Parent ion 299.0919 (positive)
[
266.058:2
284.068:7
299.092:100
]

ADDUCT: [M+H]+
NEUTRAL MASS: 298.0841
CANDIDATE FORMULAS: C9H16ClFN4O4 (+0.7 ppm), C17H14O5 (+1.7 ppm), C18H10N4O (-2.8 ppm); 21 CHNOPSFCl formulas within 5 ppm
FORMULA: C17H14O5
FRAGMENTS: 284.068 C16H12O5+
RDBE: 11
CLASS: O-methylated flavonoids
NP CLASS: Shikimates and Phenylpropanoids > Flavonoids > Flavones
SMILES: c1cccc(-c2cc(=O)c3c(O)c(OC)c(OC)cc3o2)c1
NAME: Mosloflavone
REPORTED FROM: Muntingia calabura, Mosla soochowensis, Mosla soochouensis and others
INSTRUMENT: Orbitrap ID-X
COLLISION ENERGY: NCE 20%
